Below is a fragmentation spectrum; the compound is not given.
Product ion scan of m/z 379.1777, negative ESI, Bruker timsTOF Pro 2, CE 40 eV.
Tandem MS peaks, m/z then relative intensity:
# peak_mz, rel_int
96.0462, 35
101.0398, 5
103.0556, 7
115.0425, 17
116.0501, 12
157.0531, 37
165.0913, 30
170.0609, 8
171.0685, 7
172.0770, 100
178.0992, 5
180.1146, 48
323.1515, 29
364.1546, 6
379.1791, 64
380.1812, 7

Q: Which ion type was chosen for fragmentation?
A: [M-H]-
Q: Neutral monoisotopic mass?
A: 380.1848
Q: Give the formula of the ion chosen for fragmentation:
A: C21H23N4O3-
Q: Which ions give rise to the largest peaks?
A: 323.1515 C18H19N4O2-; 180.1146 C9H14N3O-; 172.0770 C11H10NO-; 115.0425 C8H5N-; 96.0462 C5H6NO-
Q: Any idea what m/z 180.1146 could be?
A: C9H14N3O-
Q: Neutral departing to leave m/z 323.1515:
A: C3H4O
Q: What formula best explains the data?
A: C21H24N4O3
Q: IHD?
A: 12
Q: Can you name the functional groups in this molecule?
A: amide; benzene ring; pyrazole
Q: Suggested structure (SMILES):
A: CCc1onc(-c2ccccc2)c1C(=O)Nc1cc(C2CCCOC2)nn1C
